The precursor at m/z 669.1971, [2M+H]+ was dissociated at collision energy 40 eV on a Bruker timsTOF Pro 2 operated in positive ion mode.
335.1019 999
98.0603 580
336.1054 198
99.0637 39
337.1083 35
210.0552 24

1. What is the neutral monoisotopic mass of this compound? 334.0941
2. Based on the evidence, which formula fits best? C14H14F4N2O3
3. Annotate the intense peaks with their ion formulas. 98.0603 C5H8NO+
4. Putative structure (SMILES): O=C1CCCC(C(=O)Nc2ccc(F)cc2OCC(F)(F)F)N1
